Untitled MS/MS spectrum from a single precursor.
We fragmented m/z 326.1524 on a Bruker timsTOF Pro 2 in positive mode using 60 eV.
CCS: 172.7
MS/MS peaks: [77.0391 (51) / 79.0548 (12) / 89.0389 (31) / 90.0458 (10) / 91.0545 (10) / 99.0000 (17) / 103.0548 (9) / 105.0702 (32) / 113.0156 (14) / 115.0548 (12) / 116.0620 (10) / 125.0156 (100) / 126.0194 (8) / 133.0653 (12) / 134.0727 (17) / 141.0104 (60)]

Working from [M+H]+: M = 326.1524 - 1.0073 = 325.1451 Da.
Accurate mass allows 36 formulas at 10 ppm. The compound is C17H24ClNO3 (+2.0 ppm, 6 rings plus double bonds).
Fragment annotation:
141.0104 C7H6ClO+, loss of C10H19NO2
125.0156 C7H6Cl+, loss of C10H19NO3; chlorobenzyl
105.0702 C8H9+, loss of C9H16ClNO3
89.0389 C7H5+, loss of C10H20ClNO3
77.0391 C6H5+, loss of C11H20ClNO3; phenyl
Compound: CCOc1cccc(Cl)c1CN1CCOC2(CCOCC2)C1; Formula: C17H24ClNO3
